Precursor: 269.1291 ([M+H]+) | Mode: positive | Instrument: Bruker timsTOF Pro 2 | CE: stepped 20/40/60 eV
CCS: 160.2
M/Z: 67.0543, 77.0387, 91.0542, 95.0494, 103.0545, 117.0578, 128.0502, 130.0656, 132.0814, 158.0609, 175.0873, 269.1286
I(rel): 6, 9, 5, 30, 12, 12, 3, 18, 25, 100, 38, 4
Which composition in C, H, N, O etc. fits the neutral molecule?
C16H16N2O2
Proposed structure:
Cn1cc(C(=O)NCCc2ccco2)c2ccccc21
